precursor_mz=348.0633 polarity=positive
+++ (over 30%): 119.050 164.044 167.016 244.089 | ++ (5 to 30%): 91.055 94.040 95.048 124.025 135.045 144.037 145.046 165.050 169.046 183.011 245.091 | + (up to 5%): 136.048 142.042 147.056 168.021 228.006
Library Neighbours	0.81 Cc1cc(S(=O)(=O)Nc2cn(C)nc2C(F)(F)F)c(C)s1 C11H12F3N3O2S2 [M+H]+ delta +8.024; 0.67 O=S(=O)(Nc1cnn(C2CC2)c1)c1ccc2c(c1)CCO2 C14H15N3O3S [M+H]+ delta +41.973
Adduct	[M+H]+
Neutral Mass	347.0551
Candidate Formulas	C13H12F3N3O3S (+2.5 ppm), C18H9F4NO2 (-2.6 ppm), C11H15ClN5O4P (+2.9 ppm), C11H9F4N7S (-4.6 ppm); 110 CHNOPSFCl formulas within 10 ppm
Formula	C13H12F3N3O3S
Fragments	183.011 C8H7O3S+; 167.016 C8H7O2S+; 164.044 C5H5F3N3+; 144.037 C5H4F2N3+; 119.050 C8H7O+; 94.040 C4H4N3+
Rdbe	8
Groups	sulfonamide, benzene ring, pyrazole, trifluoromethyl
Smiles	c1cc2c(cc1S(=O)(=O)Nc1cn(C)nc1C(F)(F)F)CCO2
Instrument	Bruker timsTOF Pro 2
Collision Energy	40 eV
Ccs	176.9
